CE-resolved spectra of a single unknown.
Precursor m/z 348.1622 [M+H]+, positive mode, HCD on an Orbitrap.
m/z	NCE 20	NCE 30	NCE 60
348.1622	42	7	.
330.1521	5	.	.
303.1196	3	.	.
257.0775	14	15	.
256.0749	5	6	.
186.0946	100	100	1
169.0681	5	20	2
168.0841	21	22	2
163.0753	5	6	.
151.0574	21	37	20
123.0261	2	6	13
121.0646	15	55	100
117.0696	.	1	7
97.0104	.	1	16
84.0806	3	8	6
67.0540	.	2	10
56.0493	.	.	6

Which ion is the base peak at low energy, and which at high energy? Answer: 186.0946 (C9H16NOS+) and 121.0646 (C8H9O+), respectively.
Interpreted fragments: 186.0946 C9H16NOS+; 169.0681 C9H13OS+; 168.0841 C9H14NS+; 151.0574 C9H11S+; 123.0261 C7H7S+; 121.0646 C8H9O+; 97.0104 C5H5S+
Suggest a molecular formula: C19H25NO3S
Report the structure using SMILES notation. COc1ccc(CCC(=O)NCCC(CCO)c2cccs2)cc1
